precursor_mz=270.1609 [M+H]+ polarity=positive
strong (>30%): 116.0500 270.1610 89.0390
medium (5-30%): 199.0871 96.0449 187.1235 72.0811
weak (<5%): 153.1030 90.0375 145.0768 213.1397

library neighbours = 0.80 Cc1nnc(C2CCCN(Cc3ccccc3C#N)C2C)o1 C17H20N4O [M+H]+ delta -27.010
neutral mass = 269.1528
candidate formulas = C13H20FN3O2 (-1.2 ppm), C8H21ClFN7 (+1.9 ppm), C16H19N3O (+3.0 ppm), C10H21F2N3O3 (-5.5 ppm), C12H25ClFNO2 (-8.0 ppm); 12 CHNOPSFCl formulas within 10 ppm
formula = C16H19N3O
fragments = 199.0871 C12H11N2O+; 116.0500 C8H6N+; 89.0390 C7H5+
smiles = CCCN(Cc1ccc(C#N)cc1)Cc1cc(C)no1
instrument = Bruker timsTOF Pro 2
collision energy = 20/40/60 eV combined
ccs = 169.2
